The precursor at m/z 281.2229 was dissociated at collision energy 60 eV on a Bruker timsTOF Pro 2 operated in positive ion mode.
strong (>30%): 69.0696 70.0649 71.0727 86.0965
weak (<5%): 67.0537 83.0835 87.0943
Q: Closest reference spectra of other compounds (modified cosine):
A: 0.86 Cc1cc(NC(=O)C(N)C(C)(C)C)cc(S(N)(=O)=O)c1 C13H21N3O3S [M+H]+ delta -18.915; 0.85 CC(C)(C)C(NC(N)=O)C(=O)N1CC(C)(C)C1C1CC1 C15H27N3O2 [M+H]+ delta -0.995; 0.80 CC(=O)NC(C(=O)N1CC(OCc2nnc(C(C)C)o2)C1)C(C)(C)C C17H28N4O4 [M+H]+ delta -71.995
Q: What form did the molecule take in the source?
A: [M+H-NH3]+
Q: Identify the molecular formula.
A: C16H31N3O2
Q: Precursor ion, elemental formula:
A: C16H29N2O2+
Q: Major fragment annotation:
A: 86.0965 C5H12N+, 70.0649 C4H8N+, 69.0696 C5H9+
Q: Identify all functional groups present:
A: amide, urea, long alkyl chain
Q: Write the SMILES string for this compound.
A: CC(C)(C)C(NC(=O)NCC1CCCCCCC1)C(N)=O
